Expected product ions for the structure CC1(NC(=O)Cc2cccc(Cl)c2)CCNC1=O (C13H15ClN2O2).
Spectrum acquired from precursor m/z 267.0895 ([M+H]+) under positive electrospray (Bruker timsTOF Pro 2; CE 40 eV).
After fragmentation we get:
strong (>30%): 98.0604 [C5H8NO+] 125.0155 [C7H6Cl+]
medium (5-30%): 70.0651 [C4H8N+] 87.0917 [C4H11N2+] 89.0377 [C7H5+] 115.0868 [C5H11N2O+]
weak (<5%): 98.9999
Collision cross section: 158.6
